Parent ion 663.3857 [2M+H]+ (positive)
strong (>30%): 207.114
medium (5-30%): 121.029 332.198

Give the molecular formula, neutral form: C18H25N3O3
Composition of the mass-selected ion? C36H51N6O6+
Translate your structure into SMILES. O=C(NCC1CCCC1)N1CCN(C(=O)c2cccc(O)c2)CC1
Name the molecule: N-(cyclopentylmethyl)-4-(3-hydroxybenzoyl)piperazine-1-carboxamide
Instrument: Bruker timsTOF Pro 2
CE: 40 eV
Collision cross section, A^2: 243.6
